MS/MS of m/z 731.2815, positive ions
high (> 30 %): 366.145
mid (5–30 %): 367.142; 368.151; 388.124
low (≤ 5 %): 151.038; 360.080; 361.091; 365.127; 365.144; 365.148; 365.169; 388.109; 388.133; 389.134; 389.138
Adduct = [2M+H]+
Formula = C20H19N3O4
Fragments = 366.145 C20H20N3O4+
Rdbe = 13
Groups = amide, phenol, methoxy, benzene ring
Smiles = COc1ccc(O)cc1C(=O)N1Cc2ccccc2CC1c1nnc(C)o1
Instrument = Bruker timsTOF Pro 2
Collision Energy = 20 eV
Ccs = 262.5
